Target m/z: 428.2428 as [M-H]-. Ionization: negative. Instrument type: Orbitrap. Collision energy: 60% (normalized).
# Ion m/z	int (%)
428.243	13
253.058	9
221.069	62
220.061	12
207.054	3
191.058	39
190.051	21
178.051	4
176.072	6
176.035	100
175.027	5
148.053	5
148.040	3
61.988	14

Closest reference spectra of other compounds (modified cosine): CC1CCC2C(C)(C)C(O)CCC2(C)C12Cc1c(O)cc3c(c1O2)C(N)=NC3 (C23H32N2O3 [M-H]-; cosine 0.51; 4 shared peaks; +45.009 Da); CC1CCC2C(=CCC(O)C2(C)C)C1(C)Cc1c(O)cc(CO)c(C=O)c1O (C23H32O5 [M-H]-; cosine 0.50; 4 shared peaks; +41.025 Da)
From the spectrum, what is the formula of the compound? C25H35NO5
Assigned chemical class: Organoheterocyclic compounds > Isoindoles and derivatives > Isoindolines
What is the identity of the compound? Stachybotramide
What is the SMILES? CC1CCC2C(C)(C)C(O)CCC2(C)C12Cc1c(O)cc3c(c1O2)CN(CCO)C3=O
